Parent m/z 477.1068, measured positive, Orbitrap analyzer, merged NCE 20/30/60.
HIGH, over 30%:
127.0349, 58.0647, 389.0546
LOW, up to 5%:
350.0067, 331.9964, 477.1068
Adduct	[M+H]+
Neutral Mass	476.1000
Formula	C18H22F2N4O5S2
Fragments	389.0546 C14H15F2N4O3S2+, 350.0067 C14H9FN3O3S2+, 331.9964 C11H8F2N3O3S2+, 58.0647 C3H8N+
Groups	alcohol; sulfonamide; thioether; benzene ring; pyrimidine; aryl fluoride
Smiles	CC(Oc1cc(NS(=O)(=O)N2CCC2)nc(SCc2cccc(F)c2F)n1)C(O)CO
